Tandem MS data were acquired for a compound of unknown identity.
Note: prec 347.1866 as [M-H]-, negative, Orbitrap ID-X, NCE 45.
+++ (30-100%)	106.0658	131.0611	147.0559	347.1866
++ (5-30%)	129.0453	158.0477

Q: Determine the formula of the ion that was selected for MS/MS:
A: C21H23N4O-
Q: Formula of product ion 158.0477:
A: C9H6N2O-
Q: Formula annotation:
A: C21H24N4O
Q: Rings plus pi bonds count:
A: 12
Q: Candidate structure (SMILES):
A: c1ccnc2[nH]cc(CC(=O)N3CCN(c4ccccc4)CC3CC)c12
